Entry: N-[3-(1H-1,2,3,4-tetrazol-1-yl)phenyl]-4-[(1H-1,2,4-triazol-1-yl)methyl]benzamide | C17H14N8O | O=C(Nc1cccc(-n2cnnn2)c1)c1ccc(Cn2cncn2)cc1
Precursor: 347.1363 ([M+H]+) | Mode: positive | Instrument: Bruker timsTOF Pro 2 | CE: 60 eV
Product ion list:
77.040 4 C6H5+
89.039 47 C7H5+
90.046 100 C7H6+
104.050 4 C7H6N+
117.045 6
118.042 19
131.061 4
132.056 5
151.055 6
152.061 7
153.067 6
178.065 7 C13H8N+
179.068 5
180.082 21 C13H10N+
203.061 5
205.077 6
206.076 4
207.081 6
220.088 5
222.103 3
Collision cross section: 175.8
